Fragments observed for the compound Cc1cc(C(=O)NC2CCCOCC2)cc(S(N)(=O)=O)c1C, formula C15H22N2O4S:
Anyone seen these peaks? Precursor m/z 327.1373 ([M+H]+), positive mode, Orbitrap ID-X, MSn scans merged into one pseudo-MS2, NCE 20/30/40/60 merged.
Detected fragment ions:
TALL: [195.011; 212.038; 327.138]
MEDIUM: [51.023; 77.039; 79.054; 81.070; 91.054; 95.049; 99.080; 103.054; 119.049; 131.049; 136.076; 148.076; 149.005; 166.008; 167.016; 229.064]
SHORT: [93.057]
